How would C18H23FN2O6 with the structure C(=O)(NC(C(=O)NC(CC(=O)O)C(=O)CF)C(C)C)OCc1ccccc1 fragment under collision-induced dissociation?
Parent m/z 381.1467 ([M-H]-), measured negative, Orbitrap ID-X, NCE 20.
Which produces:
{141.0666:222  167.0822:157  209.0924:1000  253.0822:34  273.0882:116}
